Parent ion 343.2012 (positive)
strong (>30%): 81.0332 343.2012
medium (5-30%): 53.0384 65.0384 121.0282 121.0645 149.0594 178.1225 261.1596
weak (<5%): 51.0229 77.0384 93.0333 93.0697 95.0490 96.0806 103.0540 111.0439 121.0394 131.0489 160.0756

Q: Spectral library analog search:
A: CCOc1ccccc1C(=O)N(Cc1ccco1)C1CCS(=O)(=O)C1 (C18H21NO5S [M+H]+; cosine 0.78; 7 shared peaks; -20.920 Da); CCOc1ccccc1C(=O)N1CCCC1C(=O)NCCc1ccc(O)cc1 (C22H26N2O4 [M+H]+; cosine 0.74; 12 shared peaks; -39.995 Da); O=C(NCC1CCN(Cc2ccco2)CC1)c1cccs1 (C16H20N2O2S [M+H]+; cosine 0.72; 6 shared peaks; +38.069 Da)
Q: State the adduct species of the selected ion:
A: [M+H]+
Q: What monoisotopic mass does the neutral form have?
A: 342.1943
Q: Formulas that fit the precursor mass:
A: C20H26N2O3 (-1.2 ppm), C13H26N8OS (-3.2 ppm), C20H29ClF2 (+3.9 ppm); 19 CHNOPSFCl formulas within 5 ppm
Q: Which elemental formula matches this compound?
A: C20H26N2O3
Q: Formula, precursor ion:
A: C20H27N2O3+
Q: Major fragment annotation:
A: 261.1596 C15H21N2O2+; 178.1225 C11H16NO+; 149.0594 C9H9O2+; 121.0645 C8H9O+; 121.0282 C7H5O2+; 81.0332 C5H5O+; 65.0384 C5H5+; 53.0384 C4H5+
Q: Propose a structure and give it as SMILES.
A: CCOc1ccccc1C(=O)NCC1CCN(Cc2ccco2)CC1
Q: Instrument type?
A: Orbitrap ID-X, MSn scans merged into one pseudo-MS2
Q: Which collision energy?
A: merged NCE 20/30/40/60
